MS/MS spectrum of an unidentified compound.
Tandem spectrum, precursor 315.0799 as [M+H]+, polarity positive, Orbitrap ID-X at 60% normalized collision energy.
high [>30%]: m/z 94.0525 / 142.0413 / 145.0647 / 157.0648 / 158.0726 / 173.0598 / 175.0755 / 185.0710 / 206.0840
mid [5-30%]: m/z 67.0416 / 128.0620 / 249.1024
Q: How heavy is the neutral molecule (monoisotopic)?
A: 314.0725
Q: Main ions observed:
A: 158.0726 C11H10O+, 157.0648 C11H9O+, 145.0647 C10H9O+, 142.0413 C10H6O+, 94.0525 C5H6N2+
Q: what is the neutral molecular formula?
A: C16H14N2O3S
Q: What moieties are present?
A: methoxy; sulfonamide; benzene ring; pyridine
Q: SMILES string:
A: O=S(=O)(Nc1ccccn1)c1ccc2cc(OC)ccc2c1
